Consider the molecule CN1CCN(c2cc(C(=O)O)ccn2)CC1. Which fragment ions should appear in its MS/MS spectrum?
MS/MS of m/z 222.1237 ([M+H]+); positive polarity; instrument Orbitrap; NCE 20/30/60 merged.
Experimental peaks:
58.0648 8% = C3H8N+
66.0334 5% = C4H4N+
94.0647 2%
96.0440 4% = C5H6NO+
119.0600 6% = C7H7N2+
121.0757 3% = C7H9N2+
138.0548 3%
165.0658 100% = C8H9N2O2+
191.0815 4% = C10H11N2O2+
222.1238 31% = C11H16N3O2+
